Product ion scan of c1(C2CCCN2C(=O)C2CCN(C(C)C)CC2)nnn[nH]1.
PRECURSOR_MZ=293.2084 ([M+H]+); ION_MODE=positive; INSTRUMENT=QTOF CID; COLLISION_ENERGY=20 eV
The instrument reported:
# S (> 30 %)
154.1235 293.2087
# M (5–30 %)
127.1360 224.1889 265.2024
# W (≤ 5 %)
112.0764 126.1288 223.1814 250.1919
